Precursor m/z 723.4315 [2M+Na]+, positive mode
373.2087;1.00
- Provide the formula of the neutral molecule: C19H30N2O4
- Instrument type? Bruker timsTOF Pro 2
- Collision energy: 20 eV
- CCS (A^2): 266.8
